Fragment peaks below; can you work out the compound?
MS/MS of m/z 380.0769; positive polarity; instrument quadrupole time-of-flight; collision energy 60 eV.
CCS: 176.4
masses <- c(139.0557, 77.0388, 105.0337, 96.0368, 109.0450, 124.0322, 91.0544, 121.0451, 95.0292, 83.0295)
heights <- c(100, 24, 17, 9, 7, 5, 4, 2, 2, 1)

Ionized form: [M+H]+
Elemental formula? C18H15F2NO4S
Structure, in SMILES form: COc1ccc(CS(=O)(=O)Cc2coc(-c3ccc(F)cc3)n2)cc1F
Putative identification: 4-{[(3-fluoro-4-methoxyphenyl)methanesulfonyl]methyl}-2-(4-fluorophenyl)-1,3-oxazole
